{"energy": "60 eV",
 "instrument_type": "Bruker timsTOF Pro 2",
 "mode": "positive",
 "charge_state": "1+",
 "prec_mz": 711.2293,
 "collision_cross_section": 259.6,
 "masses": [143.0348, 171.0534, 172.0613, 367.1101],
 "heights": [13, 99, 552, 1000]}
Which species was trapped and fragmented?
[2M+Na]+
Which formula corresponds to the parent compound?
C18H20N2O3S
Molecular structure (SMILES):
CN(c1ccccc1C(N)=O)S(=O)(=O)c1ccc2c(c1)CCCC2
